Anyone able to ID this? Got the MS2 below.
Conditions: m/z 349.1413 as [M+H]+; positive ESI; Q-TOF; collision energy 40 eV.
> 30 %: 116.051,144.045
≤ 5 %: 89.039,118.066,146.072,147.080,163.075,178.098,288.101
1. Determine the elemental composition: C18H16N6O2
2. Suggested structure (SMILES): COc1ccc(NC(=O)c2ccc3cc[nH]c3c2)cc1-n1nnnc1C
